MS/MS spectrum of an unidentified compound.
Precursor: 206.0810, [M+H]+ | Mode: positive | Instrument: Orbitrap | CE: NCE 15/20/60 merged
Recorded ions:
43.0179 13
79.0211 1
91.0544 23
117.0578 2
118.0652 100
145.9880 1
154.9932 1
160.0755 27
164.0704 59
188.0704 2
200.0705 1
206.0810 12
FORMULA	C11H11NO3
SMILES	CC(=O)N1c2ccccc2CC1C(=O)O
